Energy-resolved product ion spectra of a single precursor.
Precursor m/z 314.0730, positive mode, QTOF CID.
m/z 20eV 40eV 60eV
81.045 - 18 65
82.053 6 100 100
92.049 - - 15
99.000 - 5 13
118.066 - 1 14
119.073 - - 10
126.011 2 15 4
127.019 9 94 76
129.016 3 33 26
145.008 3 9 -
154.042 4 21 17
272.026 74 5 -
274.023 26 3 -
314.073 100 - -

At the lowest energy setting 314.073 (C13H17ClN3O2S+) is the base peak; at the highest, 82.053 (C4H6N2+) is.
adduct: [M+H]+
fragments: 272.026 C10H11ClN3O2S+, 154.042 C8H9ClN+, 126.011 C6H5ClN+, 119.073 C8H9N+, 118.066 C8H8N+, 92.049 C6H6N+, 82.053 C4H6N2+, 81.045 C4H5N2+
formula: C13H16ClN3O2S
smiles: CC(C)N(c1ccc(Cl)cc1)S(=O)(=O)c1cnn(C)c1
